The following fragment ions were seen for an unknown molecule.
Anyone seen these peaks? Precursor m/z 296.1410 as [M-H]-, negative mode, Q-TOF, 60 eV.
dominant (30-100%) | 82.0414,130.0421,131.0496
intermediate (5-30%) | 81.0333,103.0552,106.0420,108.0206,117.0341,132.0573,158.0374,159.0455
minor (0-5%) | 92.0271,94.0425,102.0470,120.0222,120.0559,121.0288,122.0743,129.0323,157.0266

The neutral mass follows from [M-H]- as 296.1410 + 1.0073 = 297.1483 Da.
Taking C17H19N3O2 from the 22 candidates at 10 ppm (+1.8 ppm error, RDBE 10).
Identify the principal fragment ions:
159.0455 C10H7O2-, loss of C7H11N3
132.0573 C7H6N3-, loss of C10H12O2
131.0496 C9H7O-, loss of C8H11N3O
130.0421 C7H4N3-, loss of C10H14O2
117.0341 C8H5O-, loss of C9H13N3O
108.0206 C4H2N3O-, loss of C13H16O
106.0420 C5H4N3-, loss of C12H14O2
103.0552 C8H7-, loss of C9H11N3O2
82.0414 C3H4N3-, loss of C14H14O2
Matched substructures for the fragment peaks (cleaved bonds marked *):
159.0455 *Oc1cccc(C2CC2C(*)=O)c1
131.0496 *Oc1cccc(C2CC2*)c1
117.0341 *C(*)c1cccc(OC)c1
108.0206 *C(=O)Nc1ccnn1*
Best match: rac-(1R,2R)-N-(1-cyclopropyl-1H-pyrazol-5-yl)-2-(3-methoxyphenyl)cyclopropane-1-carboxamide (C17H19N3O2), SMILES COc1cccc(C2CC2C(=O)Nc2ccnn2C2CC2)c1
